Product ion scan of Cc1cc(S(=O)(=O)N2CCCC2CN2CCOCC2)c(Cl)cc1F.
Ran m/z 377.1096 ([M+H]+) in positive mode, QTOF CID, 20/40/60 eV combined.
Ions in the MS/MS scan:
100.0764 5
107.0299 2
143.0068 21
159.0018 11
171.0129 7
206.9685 30
235.9950 8
290.0421 15
377.1112 100
